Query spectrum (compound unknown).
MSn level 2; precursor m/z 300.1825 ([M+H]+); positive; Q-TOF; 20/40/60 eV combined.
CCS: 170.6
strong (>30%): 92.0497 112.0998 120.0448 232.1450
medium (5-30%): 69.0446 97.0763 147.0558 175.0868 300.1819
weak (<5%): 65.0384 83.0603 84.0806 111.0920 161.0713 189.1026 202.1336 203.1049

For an [M+H]+ ion, the uncharged species has mass 300.1825 - 1.0073 = 299.1752 Da.
Got 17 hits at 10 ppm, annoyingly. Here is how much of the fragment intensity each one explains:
C13H22FN5O2 -1.8 ppm, 56%
C16H21N5O +2.0 ppm, 100%
C14H26N3O2P -3.5 ppm, 56%
C11H21F4N5 +6.4 ppm, 65%
C11H21F4N5 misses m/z 202.1336; C16H21N5O gets it as C12H16N3+.
Formula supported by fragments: C16H21N5O, +2.0 ppm, RDBE 9.
Fragments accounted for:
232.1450 C13H18N3O+, loss of C3H4N2
147.0558 C8H7N2O+, loss of C8H15N3
120.0448 C7H6NO+, loss of C9H16N4
112.0998 C6H12N2+, loss of C10H10N3O
97.0763 C5H9N2+, loss of C11H13N3O
92.0497 C6H6N+, loss of C10H16N4O
69.0446 C3H5N2+, loss of C13H17N3O
Proposed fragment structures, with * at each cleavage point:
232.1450 *C1CN(C(=O)c2ccc(C)nc2)CCN1CC
120.0448 *C(=O)c1ccc(C)nc1
112.0998 *C1CN(*)CCN1CC
97.0763 *CC(*)c1ncc[nH]1
The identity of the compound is CCN1CCN(C(=O)c2ccc(C)nc2)CC1c1ncc[nH]1, formula C16H21N5O.
